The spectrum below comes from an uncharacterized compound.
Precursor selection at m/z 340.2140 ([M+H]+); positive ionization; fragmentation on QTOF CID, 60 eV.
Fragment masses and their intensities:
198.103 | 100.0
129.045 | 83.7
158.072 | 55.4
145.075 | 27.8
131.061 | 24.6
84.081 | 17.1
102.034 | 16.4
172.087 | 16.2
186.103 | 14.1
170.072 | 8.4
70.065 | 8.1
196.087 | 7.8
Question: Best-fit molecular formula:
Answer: C19H25N5O
Question: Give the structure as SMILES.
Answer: O=C(CN1CCCN(c2cnc3ccccc3n2)CC1)N1CCCC1
